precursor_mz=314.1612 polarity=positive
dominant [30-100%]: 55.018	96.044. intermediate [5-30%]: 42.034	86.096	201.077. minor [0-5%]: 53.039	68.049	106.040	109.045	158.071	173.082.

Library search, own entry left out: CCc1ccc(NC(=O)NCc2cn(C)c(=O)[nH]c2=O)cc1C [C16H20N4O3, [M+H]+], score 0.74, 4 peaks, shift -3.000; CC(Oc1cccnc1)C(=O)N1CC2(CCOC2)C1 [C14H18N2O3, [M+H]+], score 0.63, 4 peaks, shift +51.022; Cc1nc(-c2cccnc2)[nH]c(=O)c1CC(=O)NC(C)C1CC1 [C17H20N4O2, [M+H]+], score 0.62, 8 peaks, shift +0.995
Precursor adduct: [M+H]+
Chemical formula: C16H19N5O2
Name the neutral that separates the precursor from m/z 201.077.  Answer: C6H11NO
Identify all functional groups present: amide; pyrrolidine; pyrimidine
Best-matching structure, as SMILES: Cc1nc(-c2ncccn2)[nH]c(=O)c1CC(=O)N1CCC(C)C1
Which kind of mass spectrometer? Orbitrap ID-X
Collision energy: NCE 60%
